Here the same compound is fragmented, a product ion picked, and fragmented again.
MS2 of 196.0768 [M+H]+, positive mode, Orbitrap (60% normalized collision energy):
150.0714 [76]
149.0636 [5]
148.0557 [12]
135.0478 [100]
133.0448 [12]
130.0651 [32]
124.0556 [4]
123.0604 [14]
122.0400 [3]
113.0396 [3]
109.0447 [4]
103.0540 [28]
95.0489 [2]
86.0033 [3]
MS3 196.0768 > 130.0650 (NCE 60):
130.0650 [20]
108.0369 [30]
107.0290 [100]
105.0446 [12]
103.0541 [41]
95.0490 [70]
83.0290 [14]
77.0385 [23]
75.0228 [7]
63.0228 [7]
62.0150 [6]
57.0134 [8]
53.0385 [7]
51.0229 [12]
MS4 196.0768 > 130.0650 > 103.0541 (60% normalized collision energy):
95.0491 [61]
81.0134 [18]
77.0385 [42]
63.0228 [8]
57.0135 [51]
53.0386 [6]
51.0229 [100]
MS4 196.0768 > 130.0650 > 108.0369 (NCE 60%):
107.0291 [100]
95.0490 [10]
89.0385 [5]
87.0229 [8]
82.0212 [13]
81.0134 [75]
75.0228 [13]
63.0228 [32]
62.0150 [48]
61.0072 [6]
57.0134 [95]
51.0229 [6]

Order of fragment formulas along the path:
C10H11FNO2+ -(CH3FO2)-> C9H8N+ -(CHN)-> C8H7+
{"formula": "C10H10FNO2", "smiles": "O=C(O)C1CCNc2cc(F)ccc21"}
